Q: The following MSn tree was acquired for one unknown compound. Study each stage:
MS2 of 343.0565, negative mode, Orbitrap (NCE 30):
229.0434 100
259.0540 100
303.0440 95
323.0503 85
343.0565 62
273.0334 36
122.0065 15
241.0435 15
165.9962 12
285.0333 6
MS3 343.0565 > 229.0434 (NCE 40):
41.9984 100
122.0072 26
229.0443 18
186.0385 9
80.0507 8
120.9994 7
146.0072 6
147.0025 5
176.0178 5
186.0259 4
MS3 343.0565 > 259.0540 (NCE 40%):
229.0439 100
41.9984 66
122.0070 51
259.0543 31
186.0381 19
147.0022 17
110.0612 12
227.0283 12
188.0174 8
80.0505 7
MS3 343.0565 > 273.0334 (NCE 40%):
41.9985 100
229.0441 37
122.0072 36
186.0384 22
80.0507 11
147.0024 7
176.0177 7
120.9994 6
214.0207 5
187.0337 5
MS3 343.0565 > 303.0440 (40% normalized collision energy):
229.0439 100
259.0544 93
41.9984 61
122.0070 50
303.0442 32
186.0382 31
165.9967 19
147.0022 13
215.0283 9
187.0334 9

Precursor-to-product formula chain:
C14H13F2N2O4S- -(CH4F2O)-> C13H9N2O3S-
C14H13F2N2O4S- -(F2H2)-> C14H11N2O4S-
{"adduct": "[M-H]-", "formula": "C14H14F2N2O4S", "smiles": "O=C(NC1CCOCCC1(F)F)c1cc2sc(C(=O)O)cc2[nH]1"}
